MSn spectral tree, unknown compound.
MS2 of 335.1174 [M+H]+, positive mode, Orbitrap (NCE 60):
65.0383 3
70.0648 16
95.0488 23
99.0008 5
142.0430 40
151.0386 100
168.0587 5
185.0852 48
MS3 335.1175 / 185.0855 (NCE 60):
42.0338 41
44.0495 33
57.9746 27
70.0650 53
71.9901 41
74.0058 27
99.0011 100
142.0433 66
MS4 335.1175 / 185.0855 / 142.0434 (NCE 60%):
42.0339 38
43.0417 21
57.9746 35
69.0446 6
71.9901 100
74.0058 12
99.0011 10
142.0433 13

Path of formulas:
C15H19N4O3S+, minus C8H6O3 gives C7H13N4S+, minus C2H5N gives C5H8N3S+
Formula: C15H18N4O3S
Smiles: c1c(OC)ccc(C(=O)N2CCN(c3nnc(C)s3)CC2)c1O
Name: 5-methoxy-2-[4-(5-methyl-1,3,4-thiadiazol-2-yl)piperazine-1-carbonyl]phenol
